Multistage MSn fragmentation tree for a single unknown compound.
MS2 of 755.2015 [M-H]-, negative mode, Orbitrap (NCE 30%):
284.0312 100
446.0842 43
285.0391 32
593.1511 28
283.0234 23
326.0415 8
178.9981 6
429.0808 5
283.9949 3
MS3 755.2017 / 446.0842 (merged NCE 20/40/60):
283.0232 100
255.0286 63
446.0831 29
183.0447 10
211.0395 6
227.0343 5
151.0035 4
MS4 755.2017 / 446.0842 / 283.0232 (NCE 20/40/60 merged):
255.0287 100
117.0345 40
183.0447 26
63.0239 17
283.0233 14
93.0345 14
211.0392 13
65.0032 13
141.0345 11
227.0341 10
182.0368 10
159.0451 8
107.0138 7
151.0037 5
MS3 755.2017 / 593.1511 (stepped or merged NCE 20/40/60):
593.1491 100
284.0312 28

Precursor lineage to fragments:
C33H39O20-, minus C12H21O9 gives C21H18O11-, minus C6H11O5 gives C15H7O6-
C33H39O20-, minus C6H10O5 gives C27H29O15-
What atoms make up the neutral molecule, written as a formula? C33H40O20. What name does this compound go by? Kaempferol 3-O-neohesperidoside 7-O-glucoside. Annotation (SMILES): CC1OC(OC2C(Oc3c(-c4ccc(O)cc4)oc4cc(OC5OC(CO)C(O)C(O)C5O)cc(O)c4c3=O)OC(CO)C(O)C2O)C(O)C(O)C1O.
